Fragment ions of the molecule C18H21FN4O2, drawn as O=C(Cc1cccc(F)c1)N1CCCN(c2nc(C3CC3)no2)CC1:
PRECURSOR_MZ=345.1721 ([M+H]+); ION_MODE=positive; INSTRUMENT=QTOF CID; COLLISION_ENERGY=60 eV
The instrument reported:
{m/z 83.0297 intensiteit 10 | m/z 84.0814 intensiteit 6 C5H10N+ | m/z 98.0843 intensiteit 3 C5H10N2+ | m/z 99.0557 intensiteit 11 | m/z 99.0923 intensiteit 5 C5H11N2+ | m/z 109.0452 intensiteit 100 C7H6F+ | m/z 127.0870 intensiteit 4 C6H11N2O+}
Collision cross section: 170.1
